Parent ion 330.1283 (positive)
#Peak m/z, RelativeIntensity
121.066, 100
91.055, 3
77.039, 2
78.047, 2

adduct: [M+H]+
candidate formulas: C14H20FN3O3S (+0.3 ppm), C17H19N3O2S (+3.7 ppm), C19H17F2NO2 (-5.2 ppm), C13H25ClFNO3S (-5.3 ppm), C12H19F4N3OS (+7.7 ppm); 52 CHNOPSFCl formulas within 10 ppm
formula: C17H19N3O2S
rdbe: 10
groups: alcohol; methoxy; benzene ring; thiophene; pyrimidine
name: 2-{[(4-methoxyphenyl)methyl]({5-methylthieno[2,3-d]pyrimidin-4-yl})amino}ethan-1-ol
smiles: COc1ccc(CN(CCO)c2ncnc3scc(C)c23)cc1
instrument: Bruker timsTOF Pro 2
collision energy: 40 eV
ccs: 178.1
